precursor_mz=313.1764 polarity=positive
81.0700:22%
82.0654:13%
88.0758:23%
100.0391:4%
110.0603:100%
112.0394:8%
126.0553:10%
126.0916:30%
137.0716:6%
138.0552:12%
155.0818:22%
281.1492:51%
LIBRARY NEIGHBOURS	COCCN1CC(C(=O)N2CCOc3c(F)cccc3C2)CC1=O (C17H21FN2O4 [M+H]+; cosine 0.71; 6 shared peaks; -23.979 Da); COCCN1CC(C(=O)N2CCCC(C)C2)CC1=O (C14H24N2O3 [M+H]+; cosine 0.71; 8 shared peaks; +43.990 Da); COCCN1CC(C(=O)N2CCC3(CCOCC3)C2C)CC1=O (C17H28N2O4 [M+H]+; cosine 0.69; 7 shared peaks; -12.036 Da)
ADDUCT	[M+H]+
CANDIDATE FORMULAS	C16H28N2S2 (-0.9 ppm), C15H24N2O5 (+1.9 ppm), C16H20N6O (-2.4 ppm), C18H29ClS (+4.1 ppm), C14H27F2O3P (+8.1 ppm); 28 CHNOPSFCl formulas within 10 ppm
FORMULA	C15H24N2O5
PRECURSOR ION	C15H25N2O5+
SMILES	COCCN1CC(C(=O)NC2CCC(C(=O)O)CC2)CC1=O
INSTRUMENT	Bruker timsTOF Pro 2
COLLISION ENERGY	40 eV
CCS	179.1
